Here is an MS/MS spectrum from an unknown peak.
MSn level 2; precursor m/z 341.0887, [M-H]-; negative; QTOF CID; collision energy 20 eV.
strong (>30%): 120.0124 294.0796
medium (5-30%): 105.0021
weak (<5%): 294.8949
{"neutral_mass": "342.0962", "precursor_ion": "C14H15F2N4O2S-", "fragments": "120.0124 C3H6NO2S-; 105.0021 C3H5O2S-", "formula": "C14H16F2N4O2S", "smiles": "CC(c1ccc(F)cc1F)n1cc(CNS(=O)(=O)C2CC2)nn1", "name": "N-({1-[(1S)-1-(2,4-difluorophenyl)ethyl]-1H-1,2,3-triazol-4-yl}methyl)cyclopropanesulfonamide"}
